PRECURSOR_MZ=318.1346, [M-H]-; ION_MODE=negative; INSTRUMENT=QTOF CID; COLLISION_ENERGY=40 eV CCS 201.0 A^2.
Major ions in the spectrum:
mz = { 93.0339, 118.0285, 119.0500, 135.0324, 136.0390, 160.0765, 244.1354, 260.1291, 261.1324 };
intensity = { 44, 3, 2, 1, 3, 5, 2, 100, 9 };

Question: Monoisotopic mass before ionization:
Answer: 319.1420
Question: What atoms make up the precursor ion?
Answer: C17H20NO5-
Question: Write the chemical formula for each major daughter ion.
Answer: 260.1291 C15H18NO3-; 160.0765 C10H10NO-; 93.0339 C6H5O-
Question: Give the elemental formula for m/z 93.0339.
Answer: C6H5O-
Question: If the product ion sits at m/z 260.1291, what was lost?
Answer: C2H2O2
Question: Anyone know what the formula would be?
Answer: C17H21NO5
Question: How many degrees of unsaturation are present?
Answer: 8
Question: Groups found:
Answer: carboxylic acid, amide, benzene ring
Question: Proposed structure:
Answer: O1CCC(C)(NC(=O)c2ccc(OCC(=O)O)cc2)C1C1CC1
